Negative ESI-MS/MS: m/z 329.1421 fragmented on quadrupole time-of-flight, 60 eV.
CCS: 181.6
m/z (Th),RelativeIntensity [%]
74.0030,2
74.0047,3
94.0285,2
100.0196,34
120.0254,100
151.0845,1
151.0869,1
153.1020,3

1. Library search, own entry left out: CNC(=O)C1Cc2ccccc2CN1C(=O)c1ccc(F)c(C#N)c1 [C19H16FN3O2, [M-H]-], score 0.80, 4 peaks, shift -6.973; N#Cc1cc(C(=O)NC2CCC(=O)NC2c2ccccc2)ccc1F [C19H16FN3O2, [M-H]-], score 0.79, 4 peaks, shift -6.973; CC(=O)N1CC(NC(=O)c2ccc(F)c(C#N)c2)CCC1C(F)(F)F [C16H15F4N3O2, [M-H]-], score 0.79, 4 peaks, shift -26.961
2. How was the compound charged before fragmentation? [M-H]-
3. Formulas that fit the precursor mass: C17H19FN4O2 (+0.5 ppm), C18H23N2O2P (-1.0 ppm), C20H18N4O (+4.0 ppm), C13H28Cl2N2O3 (+5.1 ppm), C17H22N4OS (-6.2 ppm); 48 CHNOPSFCl formulas within 10 ppm
4. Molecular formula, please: C17H19FN4O2
5. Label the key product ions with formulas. 120.0254 C7H3FN-, 100.0196 C7H2N-
6. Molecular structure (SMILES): CN1CC2C(CCCN2C(=O)NCc2ccc(C#N)c(F)c2)C1=O
